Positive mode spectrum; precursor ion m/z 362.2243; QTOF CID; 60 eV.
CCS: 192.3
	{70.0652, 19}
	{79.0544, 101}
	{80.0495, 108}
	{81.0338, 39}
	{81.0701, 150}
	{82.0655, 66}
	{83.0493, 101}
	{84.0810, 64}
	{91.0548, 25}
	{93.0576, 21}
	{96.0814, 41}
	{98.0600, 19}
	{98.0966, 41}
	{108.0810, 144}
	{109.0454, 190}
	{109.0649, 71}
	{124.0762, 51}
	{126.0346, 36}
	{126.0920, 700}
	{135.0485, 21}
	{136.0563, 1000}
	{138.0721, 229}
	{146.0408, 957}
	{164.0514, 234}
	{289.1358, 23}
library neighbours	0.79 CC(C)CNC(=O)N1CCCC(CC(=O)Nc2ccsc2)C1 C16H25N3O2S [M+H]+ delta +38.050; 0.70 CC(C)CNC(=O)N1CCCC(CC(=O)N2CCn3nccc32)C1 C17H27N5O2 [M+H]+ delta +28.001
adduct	[M+H]+
formula	C20H28FN3O2
precursor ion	C20H29FN3O2+
smiles	CC(C)CNC(=O)N1CCCC(CC(=O)N2CCc3cc(F)ccc32)C1
